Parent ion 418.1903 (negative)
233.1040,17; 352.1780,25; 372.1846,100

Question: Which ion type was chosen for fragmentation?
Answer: [M+HCOO]-
Question: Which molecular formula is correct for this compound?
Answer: C19H24FN5O2
Question: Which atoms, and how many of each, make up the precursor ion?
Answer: C20H25FN5O4-
Question: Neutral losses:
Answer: CH2O2 (formic acid from the adduct) to 372.1846
Question: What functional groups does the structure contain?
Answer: amide, benzene ring, piperidine, aryl fluoride
Question: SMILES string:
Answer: CC(C(=O)N1CCC(C(=O)NCCc2ccccc2F)CC1)n1cncn1
Question: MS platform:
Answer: Bruker timsTOF Pro 2
Question: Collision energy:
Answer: 20 eV
Question: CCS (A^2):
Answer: 200.4
